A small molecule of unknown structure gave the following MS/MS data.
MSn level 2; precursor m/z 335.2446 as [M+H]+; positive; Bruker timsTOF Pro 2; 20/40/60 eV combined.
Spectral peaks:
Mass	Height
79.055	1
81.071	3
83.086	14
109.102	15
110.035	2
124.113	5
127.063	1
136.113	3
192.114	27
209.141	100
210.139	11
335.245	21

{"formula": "C18H30N4O2", "smiles": "Cc1c(C(=O)NC(C2CC2)C(C)(C)CO)nnn1CC1CCCC1", "name": "1-(cyclopentylmethyl)-N-(1-cyclopropyl-3-hydroxy-2,2-dimethylpropyl)-5-methyl-1H-1,2,3-triazole-4-carboxamide"}
